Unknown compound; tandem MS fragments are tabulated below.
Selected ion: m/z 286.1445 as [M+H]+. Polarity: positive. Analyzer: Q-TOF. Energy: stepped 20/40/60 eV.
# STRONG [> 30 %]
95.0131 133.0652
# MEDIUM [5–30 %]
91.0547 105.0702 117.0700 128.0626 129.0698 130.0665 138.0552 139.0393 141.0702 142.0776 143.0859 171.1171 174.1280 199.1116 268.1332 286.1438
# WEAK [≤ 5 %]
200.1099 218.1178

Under [M+H]+, neutral M equals 286.1445 - 1.0073 = 285.1372 Da.
The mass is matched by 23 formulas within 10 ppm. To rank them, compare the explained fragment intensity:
C17H19NO3 +2.6 ppm, 95%
C10H16FN7O2 +8.0 ppm, 89%
C11H20N5O2P +6.2 ppm, 82%
In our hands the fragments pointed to C17H19NO3: +2.6 ppm, RDBE 9.
Fragment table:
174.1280 C12H16N+, loss of C5H4O3
141.0702 C11H9+, loss of C6H11NO3
139.0393 C7H7O3+, loss of C10H13N
133.0652 C9H9O+, loss of C8H11NO2
130.0665 C9H8N+, loss of C8H12O3
128.0626 C10H8+, loss of C7H12NO3
95.0131 C5H3O2+, loss of C12H17NO
Answer: 2-(4-ethylphenyl)-4-(furan-2-carbonyl)morpholine; C17H19NO3; CCc1ccc(C2CN(C(=O)c3ccco3)CCO2)cc1
